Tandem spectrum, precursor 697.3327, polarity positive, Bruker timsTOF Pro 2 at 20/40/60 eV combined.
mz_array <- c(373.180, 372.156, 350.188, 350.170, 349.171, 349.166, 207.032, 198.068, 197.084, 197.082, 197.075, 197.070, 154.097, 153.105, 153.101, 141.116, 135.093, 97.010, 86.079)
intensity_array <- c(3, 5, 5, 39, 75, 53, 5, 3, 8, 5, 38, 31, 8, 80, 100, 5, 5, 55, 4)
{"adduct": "[2M+H]+", "neutral_mass": "348.1620", "formula": "C17H24N4O2S", "fragments": "197.075 C9H13N2OS+; 154.097 C7H12N3O+; 153.101 C8H13N2O+; 135.093 C8H11N2+; 97.010 C5H5S+", "smiles": "CC(NCC1CCOC1c1cnn(C)c1)C(=O)NCc1cccs1", "name": "2-({[2-(1-methyl-1H-pyrazol-4-yl)oxolan-3-yl]methyl}amino)-N-[(thiophen-2-yl)methyl]propanamide"}
